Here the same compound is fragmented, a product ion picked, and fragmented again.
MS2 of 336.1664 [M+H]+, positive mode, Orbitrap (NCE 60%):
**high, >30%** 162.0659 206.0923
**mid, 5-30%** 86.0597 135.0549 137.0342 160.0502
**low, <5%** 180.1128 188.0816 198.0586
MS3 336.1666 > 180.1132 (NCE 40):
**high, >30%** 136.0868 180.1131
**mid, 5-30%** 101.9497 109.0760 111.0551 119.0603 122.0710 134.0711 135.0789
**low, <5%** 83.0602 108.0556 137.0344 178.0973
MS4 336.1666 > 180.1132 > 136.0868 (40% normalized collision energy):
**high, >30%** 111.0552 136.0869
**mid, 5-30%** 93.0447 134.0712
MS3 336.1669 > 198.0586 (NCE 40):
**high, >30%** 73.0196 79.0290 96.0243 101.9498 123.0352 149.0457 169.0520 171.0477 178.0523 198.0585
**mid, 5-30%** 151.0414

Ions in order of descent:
C15H22N5O4+ -(C6H8N2O3)-> C9H14N3O+ -(C2H4O)-> C7H10N3+
Q: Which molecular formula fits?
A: C15H21N5O4
Q: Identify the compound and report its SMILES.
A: NC(=O)C1CN(C(=O)Nc2ccc(N3CCOCC3)nc2)CCO1
